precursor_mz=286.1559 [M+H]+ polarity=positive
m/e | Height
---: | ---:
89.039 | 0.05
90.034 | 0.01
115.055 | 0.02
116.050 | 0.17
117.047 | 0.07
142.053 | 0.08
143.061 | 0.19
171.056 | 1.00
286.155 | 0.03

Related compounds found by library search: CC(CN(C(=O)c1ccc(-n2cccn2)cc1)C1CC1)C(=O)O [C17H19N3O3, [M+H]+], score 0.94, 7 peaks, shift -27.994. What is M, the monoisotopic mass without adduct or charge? 285.1477. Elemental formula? C16H19N3O2. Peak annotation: 171.056 C10H7N2O+; 143.061 C9H7N2+; 116.050 C8H6N+. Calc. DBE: 9. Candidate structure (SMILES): c1ccnn1-c1ccc(C(=O)N2CCOCC(C)C2)cc1. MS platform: Bruker timsTOF Pro 2. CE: 20/40/60 eV combined. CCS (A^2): 168.3.
